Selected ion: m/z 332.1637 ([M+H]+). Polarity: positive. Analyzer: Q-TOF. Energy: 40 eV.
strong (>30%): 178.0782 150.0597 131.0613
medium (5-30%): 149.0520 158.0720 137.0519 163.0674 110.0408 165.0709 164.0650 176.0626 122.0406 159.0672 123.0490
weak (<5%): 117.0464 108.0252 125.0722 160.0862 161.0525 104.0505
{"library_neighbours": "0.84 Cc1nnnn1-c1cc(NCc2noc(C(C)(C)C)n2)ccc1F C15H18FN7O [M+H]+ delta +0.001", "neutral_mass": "331.1557", "formula": "C15H18FN7O", "fragments": "178.0782 C9H9FN3+; 176.0626 C9H7FN3+; 110.0408 C6H5FN+", "smiles": "Cc1nnnn1-c1cc(NCc2nc(CC(C)C)no2)ccc1F"}
